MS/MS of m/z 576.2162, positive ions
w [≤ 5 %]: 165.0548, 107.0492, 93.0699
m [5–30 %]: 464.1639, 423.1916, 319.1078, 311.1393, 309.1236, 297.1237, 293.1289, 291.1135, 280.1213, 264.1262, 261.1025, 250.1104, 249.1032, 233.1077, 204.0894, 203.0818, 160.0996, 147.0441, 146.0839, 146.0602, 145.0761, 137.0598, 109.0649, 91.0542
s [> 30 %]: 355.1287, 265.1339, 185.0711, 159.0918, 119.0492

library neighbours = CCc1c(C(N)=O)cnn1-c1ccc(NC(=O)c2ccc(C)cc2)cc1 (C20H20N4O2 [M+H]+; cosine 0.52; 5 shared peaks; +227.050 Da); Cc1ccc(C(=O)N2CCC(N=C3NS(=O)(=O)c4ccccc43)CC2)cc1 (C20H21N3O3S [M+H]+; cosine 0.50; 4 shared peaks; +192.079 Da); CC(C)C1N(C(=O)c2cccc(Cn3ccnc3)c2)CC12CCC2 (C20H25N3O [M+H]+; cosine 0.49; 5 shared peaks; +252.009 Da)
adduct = [M+H]+
neutral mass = 575.2090
formula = C31H33N3O6S
precursor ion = C31H34N3O6S+
fragments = 464.1639 C25H26N3O4S+; 311.1393 C18H19N2O3+; 265.1339 C17H17N2O+; 185.0711 C11H9N2O+; 159.0918 C10H11N2+; 146.0839 C9H10N2+; 119.0492 C8H7O+; 91.0542 C7H7+
diagnostic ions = 91.0542 = benzyl/tropylium
rdbe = 17
class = Benzenesulfonamides
smiles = COc1cc(C(=O)NS(=O)(=O)c2ccccc2C)ccc1Cc1cn(C)c2ccc(NC(=O)OC3CCCC3)cc12
name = zafirlukast
instrument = Orbitrap ID-X
collision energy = stepped or merged NCE 15/20/60
